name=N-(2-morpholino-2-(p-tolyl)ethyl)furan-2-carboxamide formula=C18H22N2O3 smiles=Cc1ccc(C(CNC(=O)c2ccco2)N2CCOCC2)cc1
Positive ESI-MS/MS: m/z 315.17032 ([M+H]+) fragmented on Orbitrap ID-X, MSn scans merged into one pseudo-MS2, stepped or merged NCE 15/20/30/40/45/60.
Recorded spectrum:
strong (>30%): 95.01262 [C5H3O2+]
medium (5-30%): 89.03843 [C7H5+] 119.04905 145.02817 160.07562 [C10H10NO+] 185.09607 [C13H13O+] 228.10192 [C14H14NO2+] 315.16878 [C18H23N2O3+]
